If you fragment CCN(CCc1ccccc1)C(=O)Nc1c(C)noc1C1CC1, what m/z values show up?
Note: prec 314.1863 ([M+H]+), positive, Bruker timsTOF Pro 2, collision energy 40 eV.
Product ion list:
Big peaks [over 30%]	105.070 [C8H9+]
Mid-size peaks [5 to 30%]	176.108 [C11H14NO+], 103.054 [C8H7+], 79.054 [C6H7+], 148.076 [C9H10NO+], 158.097 [C11H12N+]
Small peaks [up to 5%]	77.039 [C6H5+], 130.066 [C9H8N+], 133.066 [C9H9O+]
CCS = 171.0
